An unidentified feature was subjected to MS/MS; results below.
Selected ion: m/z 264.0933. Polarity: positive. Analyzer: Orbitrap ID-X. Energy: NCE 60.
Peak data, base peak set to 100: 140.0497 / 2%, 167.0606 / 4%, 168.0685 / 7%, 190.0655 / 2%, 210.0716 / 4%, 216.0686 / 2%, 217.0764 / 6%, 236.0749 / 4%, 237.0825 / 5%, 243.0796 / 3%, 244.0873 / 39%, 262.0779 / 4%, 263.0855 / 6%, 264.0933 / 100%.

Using [M+H]+, the arithmetic 264.0933 - 1.0073 gives 263.0860 Da for M.
Elemental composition C16H10FN3 (+0.6 ppm, RDBE 13), picked from 8 formulas within 5 ppm.
Major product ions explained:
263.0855 C16H10FN3+, loss of H
244.0873 C16H10N3+, loss of hydrogen fluoride (FH)
168.0685 C11H8N2+, loss of C5H3FN
167.0606 C11H7N2+, loss of C5H4FN
Correct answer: Fc1ccc(-c2ccc3c(c2)[nH]c2ccncc23)cn1 with formula C16H10FN3
